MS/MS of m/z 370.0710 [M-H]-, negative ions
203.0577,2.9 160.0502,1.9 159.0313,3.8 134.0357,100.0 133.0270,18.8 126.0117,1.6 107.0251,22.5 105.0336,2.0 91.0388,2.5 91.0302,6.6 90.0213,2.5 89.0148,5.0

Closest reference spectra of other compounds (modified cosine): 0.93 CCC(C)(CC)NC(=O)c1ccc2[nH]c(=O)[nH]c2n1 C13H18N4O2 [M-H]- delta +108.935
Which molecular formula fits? C17H14ClN5O3
Give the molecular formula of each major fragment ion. 159.0313 C7H3N4O-; 134.0357 C6H4N3O-; 107.0251 C5H3N2O-
Groups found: amide; lactam; benzene ring; pyridine; imidazole; aryl chloride
Translate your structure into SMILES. O=C(NC1CCN(c2cccc(Cl)c2)C1=O)c1ccc2[nH]c(=O)[nH]c2n1
MS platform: Bruker timsTOF Pro 2
Energy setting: 60 eV
CCS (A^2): 196.6
